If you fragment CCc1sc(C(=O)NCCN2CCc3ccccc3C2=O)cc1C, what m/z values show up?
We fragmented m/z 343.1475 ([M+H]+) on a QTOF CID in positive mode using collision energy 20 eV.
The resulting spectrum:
abundant, 30-100%: 153.037 [C8H9OS+], 173.108 [C11H13N2+], 174.092 [C11H12NO+], 217.098 [C12H13N2O2+], 343.148 [C19H23N2O2S+]. less abundant, 5-30%: 196.080 [C10H14NOS+].
Collision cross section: 186.9
